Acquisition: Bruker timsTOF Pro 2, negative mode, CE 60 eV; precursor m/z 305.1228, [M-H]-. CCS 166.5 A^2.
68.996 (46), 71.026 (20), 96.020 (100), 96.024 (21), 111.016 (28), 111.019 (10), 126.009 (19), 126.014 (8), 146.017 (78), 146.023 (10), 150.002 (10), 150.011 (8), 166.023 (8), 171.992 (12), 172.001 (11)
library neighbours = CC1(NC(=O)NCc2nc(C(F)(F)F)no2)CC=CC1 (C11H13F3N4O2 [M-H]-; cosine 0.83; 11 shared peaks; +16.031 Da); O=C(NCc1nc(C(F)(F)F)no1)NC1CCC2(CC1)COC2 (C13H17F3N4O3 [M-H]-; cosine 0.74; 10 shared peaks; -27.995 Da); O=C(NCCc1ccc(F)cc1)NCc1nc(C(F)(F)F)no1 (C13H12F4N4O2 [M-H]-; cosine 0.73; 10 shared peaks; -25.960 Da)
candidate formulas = C12H17F3N4O2 (-0.9 ppm), C11H22ClF3N2O2 (-6.9 ppm), C12H20F2N4OS (-8.2 ppm); 33 CHNOPSFCl formulas within 10 ppm
formula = C12H17F3N4O2
precursor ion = C12H16F3N4O2-
rdbe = 5
smiles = CCCC1(CNC(=O)NCc2nc(C(F)(F)F)no2)CC1
